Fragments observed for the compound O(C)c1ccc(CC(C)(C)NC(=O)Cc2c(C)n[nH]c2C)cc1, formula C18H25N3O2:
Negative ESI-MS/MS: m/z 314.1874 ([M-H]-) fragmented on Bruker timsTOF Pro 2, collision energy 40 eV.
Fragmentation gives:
m/z 93.045 I 4
m/z 94.054 I 84
m/z 95.061 I 16
m/z 95.077 I 3
m/z 106.042 I 100
m/z 107.061 I 78
m/z 109.077 I 58
m/z 135.055 I 19
m/z 147.083 I 3
m/z 152.084 I 3
m/z 192.114 I 69
m/z 256.110 I 2
m/z 314.187 I 33
CCS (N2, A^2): 172.5
